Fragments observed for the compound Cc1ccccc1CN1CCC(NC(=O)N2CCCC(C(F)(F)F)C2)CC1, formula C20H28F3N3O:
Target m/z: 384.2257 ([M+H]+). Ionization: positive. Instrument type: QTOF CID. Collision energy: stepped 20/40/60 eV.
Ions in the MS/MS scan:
77.0394,6%|79.0550,5%|103.0547,4% (C8H7+)|105.0703,91% (C8H9+)|188.1441,5%|231.1498,15% (C14H19N2O+)|384.2271,100% (C20H29F3N3O+)
